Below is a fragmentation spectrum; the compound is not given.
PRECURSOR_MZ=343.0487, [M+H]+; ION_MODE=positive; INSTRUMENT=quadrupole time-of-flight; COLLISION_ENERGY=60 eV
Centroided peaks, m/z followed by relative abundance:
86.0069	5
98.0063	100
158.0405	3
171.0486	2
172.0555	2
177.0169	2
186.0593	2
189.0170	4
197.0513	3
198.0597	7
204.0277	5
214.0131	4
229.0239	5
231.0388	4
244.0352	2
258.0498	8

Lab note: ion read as [M+H]+, so M = 343.0487 - 1.0073 = 342.0414 Da.
129 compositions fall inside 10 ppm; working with C16H11FN4S2 (+1.5 ppm; RDBE 13).
Given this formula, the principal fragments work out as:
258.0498 C13H9FN3S+, loss of C3H3NS
231.0388 C12H8FN2S+, loss of C4H4N2S
229.0239 C12H6FN2S+, loss of C4H6N2S
214.0131 C12H5FNS+, loss of C4H7N3S
98.0063 C4H4NS+, loss of C12H8FN3S
86.0069 C3H4NS+, loss of C13H8FN3S
Cleavage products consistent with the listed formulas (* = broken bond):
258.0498 *CNc1ncnc2scc(-c3ccc(F)cc3)c12
231.0388 *c1ncnc2scc(-c3ccc(F)cc3)c12
229.0239 *c1ncnc2scc(-c3ccc(F)cc3)c12
98.0063 *Cc1nccs1
The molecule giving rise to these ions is Fc1ccc(-c2csc3ncnc(NCc4nccs4)c23)cc1 (C16H11FN4S2).
